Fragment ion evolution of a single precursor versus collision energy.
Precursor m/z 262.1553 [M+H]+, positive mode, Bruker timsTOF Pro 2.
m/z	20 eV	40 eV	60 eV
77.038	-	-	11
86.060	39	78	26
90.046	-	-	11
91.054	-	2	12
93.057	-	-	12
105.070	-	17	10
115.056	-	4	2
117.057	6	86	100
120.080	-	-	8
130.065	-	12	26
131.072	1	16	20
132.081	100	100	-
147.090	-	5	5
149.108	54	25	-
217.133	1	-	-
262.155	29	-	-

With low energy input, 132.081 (C9H10N+) is the prominent product ion; with high energy input, 117.057 (C8H7N+) is.
fragments	149.108 C9H13N2+; 132.081 C9H10N+; 131.072 C9H9N+; 130.065 C9H8N+; 117.057 C8H7N+; 105.070 C8H9+; 91.054 C7H7+; 90.046 C7H6+
formula	C14H19N3O2
smiles	O=C(NCc1ccc2c(c1)CNC2)C1COCCN1
name	N-[(2,3-dihydro-1H-isoindol-5-yl)methyl]morpholine-3-carboxamide
